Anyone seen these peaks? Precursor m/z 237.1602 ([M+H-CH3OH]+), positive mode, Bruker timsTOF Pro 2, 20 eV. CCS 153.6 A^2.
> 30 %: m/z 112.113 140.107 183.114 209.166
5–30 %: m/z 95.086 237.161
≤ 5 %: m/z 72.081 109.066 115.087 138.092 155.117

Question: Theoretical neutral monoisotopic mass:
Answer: 268.1787
Question: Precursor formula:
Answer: C13H21N2O2+
Question: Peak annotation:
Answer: 209.166 C12H21N2O+, 183.114 C9H15N2O2+, 140.107 C8H14NO+, 112.113 C7H14N+, 95.086 C7H11+
Question: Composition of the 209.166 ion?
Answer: C12H21N2O+
Question: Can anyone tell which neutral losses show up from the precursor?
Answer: CO (carbon monoxide) to 209.166
Question: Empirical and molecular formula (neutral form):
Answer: C14H24N2O3
Question: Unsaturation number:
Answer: 4
Question: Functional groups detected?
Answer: ester, methoxy, urea
Question: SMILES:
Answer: C=CC(C)NC(=O)NCC1(C(=O)OC)CCCCC1
Question: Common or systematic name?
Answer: methyl 1-({[(but-3-en-2-yl)carbamoyl]amino}methyl)cyclohexane-1-carboxylate
